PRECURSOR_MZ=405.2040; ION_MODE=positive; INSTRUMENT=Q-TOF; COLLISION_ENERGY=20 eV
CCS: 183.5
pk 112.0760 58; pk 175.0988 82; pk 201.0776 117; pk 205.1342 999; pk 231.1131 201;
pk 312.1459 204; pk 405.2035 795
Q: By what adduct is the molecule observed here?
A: [M+H]+
Q: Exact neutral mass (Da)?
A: 404.1961
Q: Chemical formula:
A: C22H24N6O2
Q: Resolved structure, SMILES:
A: C(=O)(NCc1ccnc(-n2cccn2)c1)N1CCCC(C(=O)Nc2ccccc2)C1
